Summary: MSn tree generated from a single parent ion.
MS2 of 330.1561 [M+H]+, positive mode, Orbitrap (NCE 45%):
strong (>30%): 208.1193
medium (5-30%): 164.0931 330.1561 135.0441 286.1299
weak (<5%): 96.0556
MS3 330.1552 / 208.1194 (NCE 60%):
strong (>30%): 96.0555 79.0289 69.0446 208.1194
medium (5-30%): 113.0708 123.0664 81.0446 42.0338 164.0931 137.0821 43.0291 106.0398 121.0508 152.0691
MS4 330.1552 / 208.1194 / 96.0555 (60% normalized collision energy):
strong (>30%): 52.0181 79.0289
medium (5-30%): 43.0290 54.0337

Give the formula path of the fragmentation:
C16H20N5O3+, minus C7H6O2 gives C9H14N5O+
FORMULA: C16H19N5O3
SMILES: Nc1nc(N2CCOCC2)nc(N)c1Cc1ccc2c(c1)OCO2
